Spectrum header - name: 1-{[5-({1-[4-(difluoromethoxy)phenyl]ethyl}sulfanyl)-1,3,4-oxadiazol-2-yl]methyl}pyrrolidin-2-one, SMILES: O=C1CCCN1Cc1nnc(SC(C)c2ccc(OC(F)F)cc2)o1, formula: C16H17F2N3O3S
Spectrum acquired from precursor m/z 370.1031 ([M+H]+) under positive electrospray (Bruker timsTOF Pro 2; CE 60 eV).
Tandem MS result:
strong (>30%): 121.066
medium (5-30%): 77.039 [C6H5+] 91.055 [C7H7+] 93.070 98.061 [C5H8NO+] 103.055 171.062 [C9H9F2O+]
weak (<5%): 70.065 [C4H8N+] 131.050
Ion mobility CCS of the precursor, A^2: 177.0
